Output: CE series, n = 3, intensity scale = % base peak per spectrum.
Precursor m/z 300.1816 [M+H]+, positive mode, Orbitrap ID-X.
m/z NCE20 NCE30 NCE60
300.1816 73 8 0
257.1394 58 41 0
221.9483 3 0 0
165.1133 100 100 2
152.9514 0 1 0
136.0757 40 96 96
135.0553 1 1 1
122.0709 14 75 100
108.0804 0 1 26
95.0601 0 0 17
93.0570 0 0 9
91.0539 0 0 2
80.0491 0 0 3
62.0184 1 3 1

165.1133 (C8H13N4+) rules the low-energy spectrum, and 122.0709 (C6H8N3+) rules the high-energy one.
Formula	C16H21N5O
Smiles	[nH]1c(C)cc(C)c(CNc2ncnc3c2CN(C)CC3)c1=O
